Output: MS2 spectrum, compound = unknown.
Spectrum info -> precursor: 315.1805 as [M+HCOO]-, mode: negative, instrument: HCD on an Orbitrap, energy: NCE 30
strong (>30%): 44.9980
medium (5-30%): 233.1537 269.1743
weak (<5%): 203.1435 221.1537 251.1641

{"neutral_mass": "270.1831", "fragments": "269.1743 C15H25O4-; 233.1537 C15H21O2-", "neutral_losses": "CH2O2 (formic acid from the adduct) to 269.1743", "formula": "C15H26O4", "rdbe": "3", "np_class": "Terpenoids / Sesquiterpenoids", "name": "12-Hydroxy-6-epi-albrassitriol", "smiles": "CC1(C)CCCC2(C)C1C(O)C=C(CO)C2(O)CO"}
